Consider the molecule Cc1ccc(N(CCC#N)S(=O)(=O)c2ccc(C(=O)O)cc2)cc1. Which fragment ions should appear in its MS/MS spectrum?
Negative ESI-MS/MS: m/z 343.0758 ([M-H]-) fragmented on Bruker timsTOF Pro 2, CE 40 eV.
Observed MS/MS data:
dominant: 76.032, 139.994 | intermediate: 120.022 | minor: 63.964, 181.091
CCS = 186.5
